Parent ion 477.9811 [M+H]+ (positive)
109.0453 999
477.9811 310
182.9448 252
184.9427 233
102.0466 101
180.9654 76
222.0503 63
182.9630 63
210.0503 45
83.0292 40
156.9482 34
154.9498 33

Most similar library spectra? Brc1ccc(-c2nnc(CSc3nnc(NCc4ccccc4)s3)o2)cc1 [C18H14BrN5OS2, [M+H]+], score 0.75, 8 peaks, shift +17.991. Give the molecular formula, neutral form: C18H13BrFN5OS2. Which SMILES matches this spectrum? c1cc(CNc2nnc(SCc3nnc(-c4ccc(Br)cc4)o3)s2)ccc1F. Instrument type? Bruker timsTOF Pro 2. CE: stepped 20/40/60 eV. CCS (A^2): 211.5.
